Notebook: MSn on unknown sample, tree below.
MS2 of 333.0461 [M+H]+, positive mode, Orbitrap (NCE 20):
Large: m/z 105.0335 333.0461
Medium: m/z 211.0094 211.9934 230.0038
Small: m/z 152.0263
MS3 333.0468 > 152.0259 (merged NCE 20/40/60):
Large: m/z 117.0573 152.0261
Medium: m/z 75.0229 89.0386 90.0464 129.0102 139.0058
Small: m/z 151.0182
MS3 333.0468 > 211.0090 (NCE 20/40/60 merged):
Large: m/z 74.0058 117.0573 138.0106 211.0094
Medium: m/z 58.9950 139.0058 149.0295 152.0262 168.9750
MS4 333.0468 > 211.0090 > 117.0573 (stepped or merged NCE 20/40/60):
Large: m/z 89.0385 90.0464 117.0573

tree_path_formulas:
C16H14ClN2O2S+ -(C8H7NO2S)-> C8H7ClN+
C16H14ClN2O2S+ -(C7H6O2)-> C9H8ClN2S+ -(CHClNS)-> C8H7N+
FORMULA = C16H13ClN2O2S
SMILES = O=C(c1ccccc1)N1CC(O)N(c2ccc(Cl)cc2)C1=S
NAME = 1-benzoyl-3-(4-chlorophenyl)-4-hydroxy-2-imidazolidinethione
